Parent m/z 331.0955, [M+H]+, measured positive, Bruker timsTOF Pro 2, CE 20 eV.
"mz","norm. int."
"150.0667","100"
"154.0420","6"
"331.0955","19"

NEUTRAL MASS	330.0884
FORMULA	C16H15ClN4O2
FRAGMENTS	154.0420 C8H9ClN+; 150.0667 C7H8N3O+
RDBE	11
SMILES	c1cc2c(cc1Cl)CCN2C(=O)C(=O)Nc1cnc(CC)nc1
